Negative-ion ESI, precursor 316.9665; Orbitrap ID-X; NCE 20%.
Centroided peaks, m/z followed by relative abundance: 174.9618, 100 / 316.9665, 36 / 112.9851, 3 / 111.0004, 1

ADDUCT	[M-H]-
NEUTRAL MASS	317.9745
CANDIDATE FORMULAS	C10HF3N2O7 (+0.6 ppm), C10H8Cl2N4O2S (-2.3 ppm), C13H9ClF2OS2 (-4.3 ppm); 41 CHNOPSFCl formulas within 5 ppm
FORMULA	C10H8Cl2N4O2S
NAME	4-chloro-N'-(6-chloro-3-pyridazinyl)benzenesulfonohydrazide
SMILES	O=S(=O)(NNc1ccc(Cl)nn1)c1ccc(Cl)cc1
